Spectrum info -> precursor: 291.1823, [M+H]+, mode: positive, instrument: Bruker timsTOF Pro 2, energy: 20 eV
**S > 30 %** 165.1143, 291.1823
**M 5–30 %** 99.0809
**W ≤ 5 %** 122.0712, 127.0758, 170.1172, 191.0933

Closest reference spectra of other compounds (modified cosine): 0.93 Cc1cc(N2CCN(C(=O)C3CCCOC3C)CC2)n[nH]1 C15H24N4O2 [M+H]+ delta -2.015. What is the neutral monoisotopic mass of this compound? 290.1743. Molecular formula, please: C15H22N4O2. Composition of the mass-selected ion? C15H23N4O2+. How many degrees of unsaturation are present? 7. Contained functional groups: amide, piperazine. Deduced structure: CC1OCCCC1C(=O)N1CCN(c2cccnn2)CC1.
